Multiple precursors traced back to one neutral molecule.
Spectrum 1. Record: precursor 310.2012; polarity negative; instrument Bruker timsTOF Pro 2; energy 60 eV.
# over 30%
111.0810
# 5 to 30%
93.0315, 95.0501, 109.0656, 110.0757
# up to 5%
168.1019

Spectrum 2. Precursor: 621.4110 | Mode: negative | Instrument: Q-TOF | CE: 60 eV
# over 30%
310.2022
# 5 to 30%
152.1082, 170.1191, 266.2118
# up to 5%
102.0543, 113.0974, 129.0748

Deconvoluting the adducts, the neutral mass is 311.2085 from 310.2012 as [M-H]-, 311.2091 from 621.4110 as [2M-H]-.
formula	C17H29NO4
fragments	from the [M-H]- precursor, 168.1019 C9H14NO2-, 111.0810 C7H11O-, 109.0656 C7H9O-, 95.0501 C6H7O-
smiles	CCC(OC1CCCC(C)C1)C(=O)N1CCC(C(=O)O)CC1
name	1-{2-[(3-methylcyclohexyl)oxy]butanoyl}piperidine-4-carboxylic acid
